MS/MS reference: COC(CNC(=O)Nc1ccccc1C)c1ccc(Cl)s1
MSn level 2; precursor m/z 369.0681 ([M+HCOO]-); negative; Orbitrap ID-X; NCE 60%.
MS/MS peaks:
peakList = [(41.998, 12), (44.998, 100), (56.980, 3), (106.066, 41), (122.006, 19), (139.009, 3)]
